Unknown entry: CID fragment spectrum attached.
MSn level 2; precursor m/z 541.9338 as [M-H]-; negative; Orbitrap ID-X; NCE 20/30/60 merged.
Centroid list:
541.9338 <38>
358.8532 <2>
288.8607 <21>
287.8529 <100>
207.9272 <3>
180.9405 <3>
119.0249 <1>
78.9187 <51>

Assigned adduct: [M-H]-. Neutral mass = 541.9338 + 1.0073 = 542.9411 Da.
Elemental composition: C22H15Br2N3O4, -3.4 ppm, RDBE 16.
Taking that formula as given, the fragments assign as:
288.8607 C7H3Br2N2O-, loss of C15H11NO3
78.9187 Br-, loss of C22H14BrN3O4; bromide
The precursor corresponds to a C22H15Br2N3O4 species with structure c1cccc(Oc2ccc(CNC(=O)c3nc(-c4cc(Br)c(O)c(Br)c4)no3)cc2)c1.
